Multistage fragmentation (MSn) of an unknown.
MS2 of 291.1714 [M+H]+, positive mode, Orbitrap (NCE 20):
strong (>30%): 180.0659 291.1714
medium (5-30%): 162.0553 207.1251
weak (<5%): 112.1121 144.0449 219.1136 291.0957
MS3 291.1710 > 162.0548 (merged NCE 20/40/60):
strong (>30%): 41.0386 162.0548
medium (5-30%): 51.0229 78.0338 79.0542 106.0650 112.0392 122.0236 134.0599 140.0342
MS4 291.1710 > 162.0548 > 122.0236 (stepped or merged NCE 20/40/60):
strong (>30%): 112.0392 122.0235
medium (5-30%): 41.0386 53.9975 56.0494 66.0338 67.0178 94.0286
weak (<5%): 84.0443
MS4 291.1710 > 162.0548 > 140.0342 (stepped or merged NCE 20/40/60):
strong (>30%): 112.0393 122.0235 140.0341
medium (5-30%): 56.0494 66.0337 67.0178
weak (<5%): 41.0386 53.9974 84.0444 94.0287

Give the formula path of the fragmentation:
C16H23N2O3+ -(C7H15NO)-> C9H8NO2+ -(C3H4)-> C6H4NO2+
Write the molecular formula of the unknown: C16H22N2O3. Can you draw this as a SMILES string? c1cc(C(=O)N2CC(C)OC(C)C2C)c(=O)n(C2CC2)c1.
